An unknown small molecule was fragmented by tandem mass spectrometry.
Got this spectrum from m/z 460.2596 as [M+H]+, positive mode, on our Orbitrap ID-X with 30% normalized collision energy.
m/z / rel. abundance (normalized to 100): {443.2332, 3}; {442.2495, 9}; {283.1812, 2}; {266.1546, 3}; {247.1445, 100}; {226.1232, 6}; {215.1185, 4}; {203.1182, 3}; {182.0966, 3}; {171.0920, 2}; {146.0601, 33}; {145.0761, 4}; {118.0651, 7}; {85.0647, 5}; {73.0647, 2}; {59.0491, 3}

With [M+H]+ as the ion type, we get M = 460.2596 - 1.0073 = 459.2523.
5 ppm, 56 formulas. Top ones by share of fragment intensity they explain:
C28H33N3O3 +0.3 ppm, 100%
C21H33N9OS -1.2 ppm, 100%
C23H34ClN7O +2.1 ppm, 100%
Fragment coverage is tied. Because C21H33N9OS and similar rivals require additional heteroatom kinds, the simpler C28H33N3O3 is chosen (+0.3 ppm; RDBE 14).
Top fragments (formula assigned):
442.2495 C28H32N3O2+, loss of water (H2O)
247.1445 C14H19N2O2+, loss of C14H15NO
226.1232 C15H16NO+, loss of C13H18N2O2
146.0601 C9H8NO+, loss of C19H26N2O2
145.0761 C9H9N2+, loss of C19H25NO3
118.0651 C8H8N+, loss of C20H26N2O3
85.0647 C5H9O+, loss of C23H25N3O2
Taken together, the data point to COCc1ccc(-c2ccc(N(CC(N)C(C)OC)C(=O)C3CC3c3ccccn3)cc2)cc1 (C28H33N3O3).
